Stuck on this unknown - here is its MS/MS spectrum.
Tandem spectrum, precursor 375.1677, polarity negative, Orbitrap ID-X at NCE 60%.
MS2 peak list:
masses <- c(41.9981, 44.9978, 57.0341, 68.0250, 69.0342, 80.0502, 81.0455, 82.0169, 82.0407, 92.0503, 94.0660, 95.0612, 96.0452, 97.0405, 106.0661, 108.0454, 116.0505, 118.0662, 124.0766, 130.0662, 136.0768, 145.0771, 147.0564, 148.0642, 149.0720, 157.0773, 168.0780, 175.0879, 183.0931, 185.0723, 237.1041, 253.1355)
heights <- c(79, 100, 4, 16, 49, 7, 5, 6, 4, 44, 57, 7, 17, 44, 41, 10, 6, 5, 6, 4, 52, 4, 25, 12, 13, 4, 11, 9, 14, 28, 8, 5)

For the [M+HCOO]- case the neutral comes to 375.1677 - 44.9982 = 330.1695 Da.
21 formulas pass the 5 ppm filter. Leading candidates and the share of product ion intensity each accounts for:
C17H22N4O3 +0.9 ppm, 100%
C10H22N10OS -1.1 ppm, 95%
C15H24F2N4S +1.6 ppm, 94%
C14H23FN4O4 -2.5 ppm, 93%
C11H23N8O2P +4.1 ppm, 94%
Fragment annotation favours C17H22N4O3, with a +0.9 ppm error and RDBE of 9.
The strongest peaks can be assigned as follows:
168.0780 C7H10N3O2-, loss of C11H13NO3
149.0720 C8H9N2O-, loss of C10H14N2O4
148.0642 C8H8N2O-, loss of C10H15N2O4
147.0564 C8H7N2O-, loss of C10H16N2O4
136.0768 C8H10NO-, loss of C10H13N3O4
106.0661 C7H8N-, loss of C11H15N3O5
69.0342 C4H5O-, loss of C14H18N4O4
68.0250 C2H2N3-, loss of C16H21NO5
41.9981 CNO-, loss of C17H23N3O4; cyanate
Cleaved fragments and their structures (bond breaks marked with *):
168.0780 *n1cc(C2(O)CCOCC2)nn1
136.0768 *C(=O)NC(*)c1ccccc1
106.0661 *NC(*)c1ccccc1
69.0342 *CCOCC*
Note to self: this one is CC(NC(=O)Cn1cc(C2(O)CCOCC2)nn1)c1ccccc1, C17H22N4O3.
